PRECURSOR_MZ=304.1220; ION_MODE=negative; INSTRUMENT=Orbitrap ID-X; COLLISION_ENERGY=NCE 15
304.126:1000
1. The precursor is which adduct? [M+Cl]-
2. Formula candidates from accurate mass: C16H19N3O (-0.8 ppm), C8H21ClFN7 (-1.9 ppm), C11H19F4N3 (+4.0 ppm); 5 CHNOPSFCl formulas within 5 ppm
3. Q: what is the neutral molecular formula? C16H19N3O
